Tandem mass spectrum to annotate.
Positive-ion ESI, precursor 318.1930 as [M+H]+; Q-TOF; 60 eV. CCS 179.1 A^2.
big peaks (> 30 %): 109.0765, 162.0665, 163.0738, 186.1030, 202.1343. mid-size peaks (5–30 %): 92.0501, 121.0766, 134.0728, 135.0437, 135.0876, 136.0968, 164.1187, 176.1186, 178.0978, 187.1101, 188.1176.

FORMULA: C16H23N5O2
SMILES: COC1CC(c2nnc(C)o2)N(c2cc(C)nc(C(C)C)n2)C1
NAME: 4-[(2R,4S)-4-methoxy-2-(5-methyl-1,3,4-oxadiazol-2-yl)pyrrolidin-1-yl]-6-methyl-2-(propan-2-yl)pyrimidine
